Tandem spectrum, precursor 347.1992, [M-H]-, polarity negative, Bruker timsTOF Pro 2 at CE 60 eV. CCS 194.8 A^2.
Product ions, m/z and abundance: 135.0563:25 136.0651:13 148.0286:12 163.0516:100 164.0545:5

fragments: 163.0516 C8H7N2O2-, 148.0286 C7H4N2O2-, 136.0651 C7H8N2O-, 135.0563 C7H7N2O-
formula: C19H28N2O4
smiles: CCc1nc(OC)ccc1NC(=O)CC1CCC2(CCOCC2)CO1
